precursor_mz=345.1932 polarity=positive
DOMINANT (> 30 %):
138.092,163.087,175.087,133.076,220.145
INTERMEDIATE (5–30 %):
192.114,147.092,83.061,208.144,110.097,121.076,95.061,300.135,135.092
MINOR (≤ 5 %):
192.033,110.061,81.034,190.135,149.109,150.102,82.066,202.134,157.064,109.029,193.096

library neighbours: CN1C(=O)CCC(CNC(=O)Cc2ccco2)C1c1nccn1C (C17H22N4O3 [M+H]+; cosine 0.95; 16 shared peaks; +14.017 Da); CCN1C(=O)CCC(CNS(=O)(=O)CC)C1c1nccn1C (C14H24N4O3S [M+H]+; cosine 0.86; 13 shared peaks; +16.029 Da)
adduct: [M+H]+
candidate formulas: C15H25FN4O4 (-0.2 ppm), C18H24N4O3 (+3.1 ppm), C18H24F4N2 (-4.8 ppm), C17H28O7 (+7.0 ppm), C15H30F2O4S (+7.7 ppm); 41 CHNOPSFCl formulas within 10 ppm
formula: C18H24N4O3
fragments: 175.087 C10H11N2O+; 163.087 C9H11N2O+; 138.092 C8H12NO+
smiles: CCN1C(=O)CCC(CNC(=O)Cc2ccco2)C1c1nccn1C
name: N-{[(2S,3R)-1-ethyl-2-(1-methyl-1H-imidazol-2-yl)-6-oxopiperidin-3-yl]methyl}-2-(furan-2-yl)acetamide
instrument: Bruker timsTOF Pro 2
collision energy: 40 eV
ccs: 178.6
